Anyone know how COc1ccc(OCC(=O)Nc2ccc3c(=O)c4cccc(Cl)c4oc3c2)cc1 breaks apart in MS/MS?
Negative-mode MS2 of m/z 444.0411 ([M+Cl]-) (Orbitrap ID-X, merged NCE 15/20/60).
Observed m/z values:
108.021 / 84
123.044 / 9
141.982 / 5
244.016 / 14
245.000 / 9
284.011 / 48
335.034 / 14
408.065 / 100
